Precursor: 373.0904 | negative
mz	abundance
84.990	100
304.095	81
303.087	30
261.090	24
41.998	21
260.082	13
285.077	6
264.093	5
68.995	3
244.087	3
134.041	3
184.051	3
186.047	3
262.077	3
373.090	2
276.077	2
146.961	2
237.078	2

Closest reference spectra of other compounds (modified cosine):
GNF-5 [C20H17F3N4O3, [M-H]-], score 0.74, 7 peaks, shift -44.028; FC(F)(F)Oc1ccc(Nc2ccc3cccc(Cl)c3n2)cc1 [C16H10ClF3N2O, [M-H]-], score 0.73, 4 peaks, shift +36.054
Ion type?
[M-H]-
Predicted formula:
C18H13F3N4O2
Which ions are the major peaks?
260.082 C16H10N3O-; 84.990 CF3O-; 41.998 CNO-
What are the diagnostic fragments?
41.998 = cyanate
Which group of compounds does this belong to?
Pyrimidines and pyrimidine derivatives
Substructure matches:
amide; aniline nitrogen; benzene ring; pyrimidine; trifluoromethyl
Molecular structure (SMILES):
c1(C(N)=O)cccc(-c2cc(Nc3ccc(OC(F)(F)F)cc3)ncn2)c1
Assigned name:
GNF-2
Instrument:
Orbitrap ID-X
Energy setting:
60% (normalized)
